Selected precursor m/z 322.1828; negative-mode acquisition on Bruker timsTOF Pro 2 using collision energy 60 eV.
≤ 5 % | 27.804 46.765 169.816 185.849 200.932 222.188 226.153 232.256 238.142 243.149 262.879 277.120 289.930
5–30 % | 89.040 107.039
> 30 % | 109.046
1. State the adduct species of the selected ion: [M-H]-
2. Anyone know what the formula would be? C18H26FNO3
3. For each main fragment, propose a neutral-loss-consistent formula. 109.046 C7H6F-, 89.040 C7H5-
4. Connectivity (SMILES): CC(CC(=O)NC1(CCO)CCOCC1)Cc1cccc(F)c1
